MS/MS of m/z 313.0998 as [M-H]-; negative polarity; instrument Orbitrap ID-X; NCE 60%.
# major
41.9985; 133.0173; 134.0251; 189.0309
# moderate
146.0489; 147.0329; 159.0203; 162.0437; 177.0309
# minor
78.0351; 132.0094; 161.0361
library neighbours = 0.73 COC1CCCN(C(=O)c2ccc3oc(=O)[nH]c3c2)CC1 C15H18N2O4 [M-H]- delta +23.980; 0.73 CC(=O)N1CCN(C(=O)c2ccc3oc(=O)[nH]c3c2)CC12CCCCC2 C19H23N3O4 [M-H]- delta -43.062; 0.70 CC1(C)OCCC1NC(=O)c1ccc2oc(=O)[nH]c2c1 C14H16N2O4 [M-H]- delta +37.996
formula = C17H15FN2O3
diagnostic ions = 41.9985 = cyanate
smiles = c1ccc(C(C)CNC(=O)c2cccc3[nH]c(=O)oc23)cc1F
